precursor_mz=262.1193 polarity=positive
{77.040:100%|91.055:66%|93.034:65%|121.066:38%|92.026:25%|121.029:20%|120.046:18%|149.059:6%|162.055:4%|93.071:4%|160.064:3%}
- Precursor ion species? [M+H]+
- Neutral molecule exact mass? 261.1113
- Suggest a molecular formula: C13H15N3O3
- Give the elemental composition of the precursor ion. C13H16N3O3+
- Label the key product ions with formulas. 149.059 C9H9O2+; 121.066 C8H9O+; 121.029 C7H5O2+; 120.046 C7H6NO+; 93.034 C6H5O+; 92.026 C4H2N3+; 91.055 C7H7+; 77.040 C6H5+
- Calculate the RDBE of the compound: 8
- Structural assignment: CCOc1cccc(C(=O)Nc2nonc2CC)c1
- Which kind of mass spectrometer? Bruker timsTOF Pro 2
- Energy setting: 60 eV
- Collision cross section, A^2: 160.2
